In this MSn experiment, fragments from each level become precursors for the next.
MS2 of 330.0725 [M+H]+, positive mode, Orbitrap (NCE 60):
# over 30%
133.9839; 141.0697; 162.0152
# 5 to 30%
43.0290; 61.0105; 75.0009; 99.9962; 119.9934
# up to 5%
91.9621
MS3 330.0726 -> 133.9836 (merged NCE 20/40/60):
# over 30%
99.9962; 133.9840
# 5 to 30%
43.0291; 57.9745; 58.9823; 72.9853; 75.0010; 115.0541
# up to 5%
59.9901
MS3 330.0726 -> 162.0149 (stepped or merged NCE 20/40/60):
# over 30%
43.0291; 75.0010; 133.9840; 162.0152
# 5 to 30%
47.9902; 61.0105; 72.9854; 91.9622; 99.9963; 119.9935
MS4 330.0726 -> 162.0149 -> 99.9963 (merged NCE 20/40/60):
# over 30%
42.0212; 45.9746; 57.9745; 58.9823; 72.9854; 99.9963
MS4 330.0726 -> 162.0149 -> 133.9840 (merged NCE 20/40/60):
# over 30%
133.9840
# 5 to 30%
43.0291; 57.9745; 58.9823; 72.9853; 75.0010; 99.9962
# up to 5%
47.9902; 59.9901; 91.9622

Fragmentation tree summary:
C16H16N3OS2+ -(C14H12O)-> C2H4N3S2+
C16H16N3OS2+ -(C12H8O)-> C4H8N3S2+ -(C2H6S)-> C2H2N3S+
C16H16N3OS2+ -(C12H8O)-> C4H8N3S2+ -(C2H4)-> C2H4N3S2+
Which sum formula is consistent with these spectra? C16H15N3OS2. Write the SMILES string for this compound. CCSc1nnc(NC(=O)Cc2cccc3ccccc23)s1.
